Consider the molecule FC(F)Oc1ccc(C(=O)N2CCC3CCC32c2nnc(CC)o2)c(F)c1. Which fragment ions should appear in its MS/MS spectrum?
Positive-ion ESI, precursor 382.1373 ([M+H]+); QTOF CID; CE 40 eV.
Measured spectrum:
189.0165 <1000>; 139.0195 <320>; 177.1031 <42>
109.0452 <34>; 165.1028 <30>; 121.0764 <22>
123.0251 <22>
Collision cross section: 186.8
